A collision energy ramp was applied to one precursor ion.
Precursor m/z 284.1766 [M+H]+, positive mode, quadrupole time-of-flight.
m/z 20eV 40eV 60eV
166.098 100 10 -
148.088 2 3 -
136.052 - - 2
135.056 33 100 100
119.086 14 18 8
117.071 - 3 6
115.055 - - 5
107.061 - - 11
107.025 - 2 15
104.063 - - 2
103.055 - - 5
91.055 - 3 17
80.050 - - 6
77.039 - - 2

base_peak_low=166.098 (C8H12N3O+); base_peak_high=135.056 (C7H7N2O+)
Fragments	166.098 C8H12N3O+, 135.056 C7H7N2O+, 119.086 C9H11+, 107.061 C6H7N2+, 107.025 C5H3N2O+, 91.055 C7H7+
Formula	C17H21N3O
Smiles	Cc1ccccc1C(C)N(C)C(=O)c1cn2c(n1)CCC2
